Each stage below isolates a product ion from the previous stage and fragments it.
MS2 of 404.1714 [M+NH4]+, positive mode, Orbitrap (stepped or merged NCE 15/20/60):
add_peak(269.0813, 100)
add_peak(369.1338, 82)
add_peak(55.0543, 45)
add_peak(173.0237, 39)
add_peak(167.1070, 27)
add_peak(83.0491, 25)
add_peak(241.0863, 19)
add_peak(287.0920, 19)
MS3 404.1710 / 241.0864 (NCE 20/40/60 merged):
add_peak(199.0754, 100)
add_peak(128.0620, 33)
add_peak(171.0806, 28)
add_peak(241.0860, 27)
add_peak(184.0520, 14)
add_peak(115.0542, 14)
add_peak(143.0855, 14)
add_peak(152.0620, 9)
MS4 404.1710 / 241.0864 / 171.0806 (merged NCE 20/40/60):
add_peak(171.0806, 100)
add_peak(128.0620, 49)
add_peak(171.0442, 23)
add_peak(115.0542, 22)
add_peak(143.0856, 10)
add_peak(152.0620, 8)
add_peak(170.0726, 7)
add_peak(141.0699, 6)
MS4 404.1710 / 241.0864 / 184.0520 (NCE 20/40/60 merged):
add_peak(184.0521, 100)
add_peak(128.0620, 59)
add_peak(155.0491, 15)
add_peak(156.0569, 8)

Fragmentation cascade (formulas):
C21H26NO7+, minus C6H13NO4 gives C15H13O3+, minus C3H5O gives C12H8O2+
Anyone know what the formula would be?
C21H22O7
Compound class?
Furanocoumarins
What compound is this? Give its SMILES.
CC=C(C)C(=O)OC(C)(C)C(O)COc1c2occc2cc2ccc(=O)oc12
